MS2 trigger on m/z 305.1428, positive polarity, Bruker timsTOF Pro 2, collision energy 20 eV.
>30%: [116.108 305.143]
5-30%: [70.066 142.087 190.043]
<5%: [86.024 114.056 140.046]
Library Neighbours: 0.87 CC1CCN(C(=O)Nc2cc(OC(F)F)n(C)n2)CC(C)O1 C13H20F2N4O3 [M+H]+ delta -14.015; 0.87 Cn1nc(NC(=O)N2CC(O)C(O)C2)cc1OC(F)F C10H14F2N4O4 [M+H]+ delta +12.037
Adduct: [M+H]+
Formula: C12H18F2N4O3
Fragments: 190.043 C6H6F2N3O2+, 142.087 C7H12NO2+, 116.108 C6H14NO+, 114.056 C5H8NO2+, 70.066 C4H8N+
Smiles: CCOC1CCN(C(=O)Nc2cc(OC(F)F)n(C)n2)C1
